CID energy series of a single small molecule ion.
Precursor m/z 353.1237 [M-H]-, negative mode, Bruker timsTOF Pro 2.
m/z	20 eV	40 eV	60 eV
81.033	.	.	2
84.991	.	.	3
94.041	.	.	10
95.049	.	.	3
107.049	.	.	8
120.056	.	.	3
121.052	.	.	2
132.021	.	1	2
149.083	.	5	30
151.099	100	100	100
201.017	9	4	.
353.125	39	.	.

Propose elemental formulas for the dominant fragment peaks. 151.099 C7H11N4-, 149.083 C7H9N4-. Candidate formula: C16H17F3N4O2. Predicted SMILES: C(F)(F)(F)Oc1ccc(CC(=O)N2CCC(c3nnc[nH]3)CC2)cc1.
